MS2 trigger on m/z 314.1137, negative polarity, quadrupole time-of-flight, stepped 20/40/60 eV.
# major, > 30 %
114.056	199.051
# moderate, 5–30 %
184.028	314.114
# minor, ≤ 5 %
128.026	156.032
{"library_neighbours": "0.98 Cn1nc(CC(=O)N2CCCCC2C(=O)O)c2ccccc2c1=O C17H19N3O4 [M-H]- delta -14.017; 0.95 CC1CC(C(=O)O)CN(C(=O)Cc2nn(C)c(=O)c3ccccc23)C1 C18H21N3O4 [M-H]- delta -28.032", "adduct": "[M-H]-", "candidate_formulas": "C16H17N3O4 (-2.9 ppm), C9H17N9O2S (-5.1 ppm), C13H27Cl2NOS (+6.1 ppm), C7H13F4N9O (+9.7 ppm); 44 CHNOPSFCl formulas within 10 ppm", "formula": "C16H17N3O4", "groups": "carboxylic acid, amide, benzene ring, pyrrolidine", "smiles": "Cn1nc(CC(=O)N2CCCC2C(=O)O)c2ccccc2c1=O", "name": "1-[2-(3-methyl-4-oxo-3,4-dihydrophthalazin-1-yl)acetyl]pyrrolidine-2-carboxylic acid"}
